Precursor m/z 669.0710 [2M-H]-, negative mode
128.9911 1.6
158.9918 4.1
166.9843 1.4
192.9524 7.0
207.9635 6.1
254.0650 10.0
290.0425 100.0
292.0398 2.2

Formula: C13H15ClFNO4S
Fragments: 290.0425 C12H14ClFNO2S-; 207.9635 C6H4ClFNO2S-; 158.9918 C6H4FO2S-
Smiles: CCC1C(C(=O)O)CCN1S(=O)(=O)c1ccc(F)cc1Cl
Instrument: Bruker timsTOF Pro 2
Collision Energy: 60 eV
Ccs: 229.8
